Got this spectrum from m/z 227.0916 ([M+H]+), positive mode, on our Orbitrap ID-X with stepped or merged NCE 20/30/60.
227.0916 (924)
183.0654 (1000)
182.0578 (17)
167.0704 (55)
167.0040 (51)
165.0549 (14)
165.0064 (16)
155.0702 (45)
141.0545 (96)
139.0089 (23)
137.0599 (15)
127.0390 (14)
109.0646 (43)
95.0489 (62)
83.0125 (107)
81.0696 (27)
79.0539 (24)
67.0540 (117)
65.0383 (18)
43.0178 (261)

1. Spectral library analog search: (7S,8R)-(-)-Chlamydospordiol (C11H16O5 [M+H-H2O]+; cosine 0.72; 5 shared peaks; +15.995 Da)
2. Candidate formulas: C7H10F4N4 (+0.7 ppm), C11H14O5 (+0.9 ppm), C9H16F2O2S (+1.8 ppm); 6 CHNOPSFCl formulas within 5 ppm
3. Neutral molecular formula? C11H14O5
4. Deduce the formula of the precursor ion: C11H15O5+
5. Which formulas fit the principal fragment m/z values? 183.0654 C9H11O4+, 67.0540 C5H7+, 43.0178 C2H3O+
6. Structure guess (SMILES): Cc1c(O)c2c(oc1=O)C(C)(O)C(C)OC2
